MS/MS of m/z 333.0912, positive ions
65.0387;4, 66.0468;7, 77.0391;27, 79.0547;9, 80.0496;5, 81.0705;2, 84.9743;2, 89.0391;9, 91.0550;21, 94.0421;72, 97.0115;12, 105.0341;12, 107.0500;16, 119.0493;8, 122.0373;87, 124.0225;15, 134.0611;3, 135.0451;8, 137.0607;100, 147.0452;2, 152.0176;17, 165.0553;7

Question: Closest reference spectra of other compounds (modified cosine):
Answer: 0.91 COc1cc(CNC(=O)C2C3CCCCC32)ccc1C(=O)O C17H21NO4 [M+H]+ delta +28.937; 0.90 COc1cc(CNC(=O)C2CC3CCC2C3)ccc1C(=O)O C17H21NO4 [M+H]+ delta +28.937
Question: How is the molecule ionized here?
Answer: [M+H]+
Question: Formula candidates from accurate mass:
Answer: C10H15F3N2O7 (+2.4 ppm), C16H16N2O4S (+2.5 ppm), C8H12F4N6O4 (-5.1 ppm), C17H17O5P (+7.7 ppm), C22H11F3 (+7.9 ppm); 90 CHNOPSFCl formulas within 10 ppm
Question: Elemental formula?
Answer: C16H16N2O4S
Question: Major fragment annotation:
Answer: 137.0607 C8H9O2+; 122.0373 C7H6O2+; 94.0421 C6H6O+; 91.0550 C7H7+; 77.0391 C6H5+
Question: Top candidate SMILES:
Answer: COc1cc(CNC(=O)c2csc(C3CC3)n2)ccc1C(=O)O
Question: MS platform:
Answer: Bruker timsTOF Pro 2
Question: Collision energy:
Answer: 60 eV
Question: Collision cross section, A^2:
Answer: 188.8
